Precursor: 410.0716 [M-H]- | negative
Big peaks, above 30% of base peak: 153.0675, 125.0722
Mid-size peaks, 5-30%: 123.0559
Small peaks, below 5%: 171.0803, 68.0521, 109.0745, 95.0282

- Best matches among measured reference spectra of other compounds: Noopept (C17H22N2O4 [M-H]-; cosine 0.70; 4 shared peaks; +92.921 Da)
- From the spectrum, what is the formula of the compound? C17H22BrN3O4
- Write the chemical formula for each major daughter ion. 153.0675 C7H9N2O2-; 125.0722 C6H9N2O-; 123.0559 C6H7N2O-
- What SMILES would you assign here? C(=O)(CNC(=O)C1CCCN1C(=O)NCc1cccc(Br)c1)OCC
- Instrument: Bruker timsTOF Pro 2
- Which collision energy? 60 eV
- CCS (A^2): 190.5
